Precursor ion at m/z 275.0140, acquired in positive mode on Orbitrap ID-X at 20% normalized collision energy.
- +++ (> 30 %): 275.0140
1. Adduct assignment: [M+H]+
2. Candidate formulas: C14H8Cl2N2 (+1.0 ppm), C10H9ClFN2O2P (-2.5 ppm), C8H9ClF2O6 (+4.2 ppm); 28 CHNOPSFCl formulas within 5 ppm
3. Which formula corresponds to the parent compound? C14H8Cl2N2
4. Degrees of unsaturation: 11
